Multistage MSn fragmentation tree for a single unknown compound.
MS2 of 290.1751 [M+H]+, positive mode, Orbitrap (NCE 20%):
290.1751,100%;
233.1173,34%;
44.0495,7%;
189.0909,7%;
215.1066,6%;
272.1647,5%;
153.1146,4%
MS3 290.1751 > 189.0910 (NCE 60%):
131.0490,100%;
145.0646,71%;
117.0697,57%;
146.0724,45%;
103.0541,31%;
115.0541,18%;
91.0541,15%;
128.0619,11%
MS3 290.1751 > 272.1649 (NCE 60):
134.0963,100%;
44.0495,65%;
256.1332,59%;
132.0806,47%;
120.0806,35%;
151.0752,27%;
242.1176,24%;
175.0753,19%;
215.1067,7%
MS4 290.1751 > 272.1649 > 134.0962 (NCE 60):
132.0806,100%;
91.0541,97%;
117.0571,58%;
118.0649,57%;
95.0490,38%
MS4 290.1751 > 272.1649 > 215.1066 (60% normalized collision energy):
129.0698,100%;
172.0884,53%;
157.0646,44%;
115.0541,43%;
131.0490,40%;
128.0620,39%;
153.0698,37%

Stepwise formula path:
C17H24NO3+ -(C5H11NO)-> C12H13O2+
C17H24NO3+ -(H2O)-> C17H22NO2+ -(C8H10O2)-> C9H12N+
C17H24NO3+ -(H2O)-> C17H22NO2+ -(C3H7N)-> C14H15O2+
Predicted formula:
C17H23NO3
Which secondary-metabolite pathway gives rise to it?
Alkaloids; Tyrosine alkaloids
SMILES:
COc1ccc2c3c1OC1CC(O)CCC31CCN(C)C2
Identified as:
Lycoramine
